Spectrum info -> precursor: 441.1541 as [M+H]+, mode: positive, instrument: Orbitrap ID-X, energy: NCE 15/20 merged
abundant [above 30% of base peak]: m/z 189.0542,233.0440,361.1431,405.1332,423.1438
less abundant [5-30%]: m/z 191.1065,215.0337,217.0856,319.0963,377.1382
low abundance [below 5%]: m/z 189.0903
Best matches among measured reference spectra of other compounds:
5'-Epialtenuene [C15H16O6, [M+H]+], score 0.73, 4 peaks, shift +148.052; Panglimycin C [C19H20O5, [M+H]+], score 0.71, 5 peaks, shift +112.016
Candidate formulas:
C24H24O8 (-0.7 ppm), C14H30F2N2O7S2 (+1.3 ppm), C25H25FO4S (+2.4 ppm); 127 CHNOPSFCl formulas within 5 ppm
Which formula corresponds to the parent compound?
C24H24O8
Which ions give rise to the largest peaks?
423.1438 C24H23O7+; 405.1332 C24H21O6+; 377.1382 C23H21O5+; 361.1431 C23H21O4+; 319.0963 C20H15O4+; 233.0440 C12H9O5+; 217.0856 C13H13O3+; 189.0542 C11H9O3+
SMILES:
CC=C(C)c1cc(OC)c(C)c2c1Oc1c(CO)c(O)cc(C(C)=CC(=O)O)c1C(=O)O2
Compound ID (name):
Auranticin A
Literature-reported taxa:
Pycnidiophora aurantiaca
